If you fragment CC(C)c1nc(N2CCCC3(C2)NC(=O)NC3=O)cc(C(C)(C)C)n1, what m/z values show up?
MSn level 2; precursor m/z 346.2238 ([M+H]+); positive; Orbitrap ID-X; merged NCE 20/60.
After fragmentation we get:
30-100%: 346.223 [C18H28N5O2+], 330.192 [C17H24N5O2+], 206.165 [C12H20N3+]. 5-30%: 331.200 [C17H25N5O2+], 316.177 [C16H22N5O2+], 301.202 [C17H25N4O+], 275.223 [C16H27N4+], 220.181 [C13H22N3+], 216.076, 208.181 [C12H22N3+], 179.142 [C10H17N3+], 178.146 [C11H18N2+], 175.061, 172.133. 0-5%: 303.170, 193.157 [C11H19N3+].
